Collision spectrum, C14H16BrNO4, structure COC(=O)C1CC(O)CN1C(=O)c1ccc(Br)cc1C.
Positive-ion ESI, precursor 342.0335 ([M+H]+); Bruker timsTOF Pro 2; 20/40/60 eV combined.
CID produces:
x <- c(89.039, 90.046, 168.965, 196.960, 342.033)
rel_int <- c(15, 41, 56, 100, 7)
ann <- c("C7H5+", "C7H6+", "C7H6Br+", "C8H6BrO+", "C14H17BrNO4+")
Ion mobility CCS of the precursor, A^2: 166.6
